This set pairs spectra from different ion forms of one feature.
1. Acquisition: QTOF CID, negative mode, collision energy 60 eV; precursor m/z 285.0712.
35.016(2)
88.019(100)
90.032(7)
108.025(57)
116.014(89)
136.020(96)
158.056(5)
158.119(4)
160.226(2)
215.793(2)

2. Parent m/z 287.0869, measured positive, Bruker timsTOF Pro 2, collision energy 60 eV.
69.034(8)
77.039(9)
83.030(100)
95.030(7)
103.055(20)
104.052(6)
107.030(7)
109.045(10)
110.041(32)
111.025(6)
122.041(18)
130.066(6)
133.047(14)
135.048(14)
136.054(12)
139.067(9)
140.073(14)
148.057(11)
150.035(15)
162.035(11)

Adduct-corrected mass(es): 286.0785 from 285.0712 as [M-H]-, 286.0796 from 287.0869 as [M+H]+.
Top-ranked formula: C12H15FN2O3S
Main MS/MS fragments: from the [M+H]+ precursor, 162.035 C9H5FNO+; 150.035 C8H5FNO+; 136.054 C8H7FN+; 122.041 C7H5FN+; 110.041 C6H5FN+
Identify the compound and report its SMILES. CN(C)S(=O)(=O)c1cc(NC(=O)C2CC2)ccc1F
